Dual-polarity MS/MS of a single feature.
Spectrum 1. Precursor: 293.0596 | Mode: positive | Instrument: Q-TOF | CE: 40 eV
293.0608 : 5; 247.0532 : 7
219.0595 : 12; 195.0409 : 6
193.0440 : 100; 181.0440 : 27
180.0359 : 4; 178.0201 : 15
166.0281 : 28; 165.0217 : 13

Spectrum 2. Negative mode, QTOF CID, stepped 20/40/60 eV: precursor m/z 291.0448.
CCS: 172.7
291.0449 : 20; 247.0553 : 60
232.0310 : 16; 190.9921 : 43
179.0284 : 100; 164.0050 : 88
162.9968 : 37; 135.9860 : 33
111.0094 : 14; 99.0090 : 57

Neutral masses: 292.0523 from 293.0596 as [M+H]+, 292.0521 from 291.0448 as [M-H]-.
Formula	C13H12N2O4S
Fragments	from the [M-H]- precursor, 247.0553 C12H11N2O2S-; 190.9921 C8H3N2O2S-; 179.0284 C8H7N2OS-; 164.0050 C7H4N2OS-; 99.0090 C4H3O3-
Smiles	COc1ccc2nc(N3CC(C(=O)O)CC3=O)sc2c1
